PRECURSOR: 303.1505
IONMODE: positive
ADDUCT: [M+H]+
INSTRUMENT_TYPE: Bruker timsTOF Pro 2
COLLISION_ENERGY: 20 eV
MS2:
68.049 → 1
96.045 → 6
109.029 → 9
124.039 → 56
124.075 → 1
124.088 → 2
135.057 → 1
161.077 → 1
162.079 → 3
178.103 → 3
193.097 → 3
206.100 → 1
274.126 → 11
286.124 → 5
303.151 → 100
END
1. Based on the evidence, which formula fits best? C17H19FN2O2
2. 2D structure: NCc1cc(C(=O)N2CCCC2Cc2cccc(F)c2)co1
